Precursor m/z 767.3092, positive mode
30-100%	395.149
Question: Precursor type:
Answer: [2M+Na]+
Question: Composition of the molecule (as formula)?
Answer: C19H21FN4O3
Question: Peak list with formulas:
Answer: 395.149 C19H21FN4NaO3+
Question: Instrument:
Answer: Bruker timsTOF Pro 2
Question: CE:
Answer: 20 eV
Question: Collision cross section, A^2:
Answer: 287.2
